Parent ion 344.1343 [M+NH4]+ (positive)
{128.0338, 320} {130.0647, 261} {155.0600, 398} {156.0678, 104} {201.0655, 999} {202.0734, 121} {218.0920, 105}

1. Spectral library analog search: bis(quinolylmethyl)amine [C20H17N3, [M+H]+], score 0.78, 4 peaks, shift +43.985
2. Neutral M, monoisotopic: 326.1015
3. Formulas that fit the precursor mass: C16H22O3S2 (-1.7 ppm), C14H16F2N4OS (-2.5 ppm), C16H14N4O4 (-3.2 ppm); 32 CHNOPSFCl formulas within 5 ppm
4. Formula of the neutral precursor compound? C16H14N4O4
5. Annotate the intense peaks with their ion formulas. 218.0920 C11H12N3O2+; 201.0655 C11H9N2O2+; 156.0678 C10H8N2+; 155.0600 C10H7N2+
6. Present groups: carboxylic acid, amide, benzene ring, pyrazole
7. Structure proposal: Cc1ocnc1C(=O)NCc1cccc(-n2ccc(C(=O)O)n2)c1
8. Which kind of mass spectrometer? Orbitrap ID-X
9. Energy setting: 60% (normalized)
